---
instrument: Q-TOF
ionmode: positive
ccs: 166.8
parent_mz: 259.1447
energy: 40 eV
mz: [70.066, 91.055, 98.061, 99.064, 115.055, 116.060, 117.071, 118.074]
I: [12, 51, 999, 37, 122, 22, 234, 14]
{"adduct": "[M+H]+", "candidate_formulas": "C6H20FN6O2P (+1.9 ppm), C12H19FN2O3 (-2.1 ppm), C15H18N2O2 (+2.3 ppm); 13 CHNOPSFCl formulas within 10 ppm", "formula": "C15H18N2O2", "groups": "amide, lactam, benzene ring", "smiles": "CN1C(=O)CCC1C(=O)NC1Cc2ccccc2C1"}
